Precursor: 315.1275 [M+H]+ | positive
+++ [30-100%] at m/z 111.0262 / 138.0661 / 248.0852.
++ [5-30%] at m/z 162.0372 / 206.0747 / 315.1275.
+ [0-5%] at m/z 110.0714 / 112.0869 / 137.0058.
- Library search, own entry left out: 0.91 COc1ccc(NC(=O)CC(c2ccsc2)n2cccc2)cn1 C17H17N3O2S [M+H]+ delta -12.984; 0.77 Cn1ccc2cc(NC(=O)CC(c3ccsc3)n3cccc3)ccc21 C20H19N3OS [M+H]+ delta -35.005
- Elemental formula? C16H18N4OS
- Give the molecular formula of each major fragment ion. 248.0852 C12H14N3OS+; 206.0747 C10H12N3S+; 162.0372 C9H8NS+; 138.0661 C6H8N3O+; 112.0869 C5H10N3+; 111.0262 C6H7S+
- Fragment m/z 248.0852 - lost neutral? C4H5N
- Double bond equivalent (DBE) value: 10
- Predicted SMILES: Cc1n[nH]c(C)c1NC(=O)CC(c1ccsc1)n1cccc1
- What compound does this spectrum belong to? EiM08-39301
- Instrument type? Orbitrap ID-X
- Energy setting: NCE 15
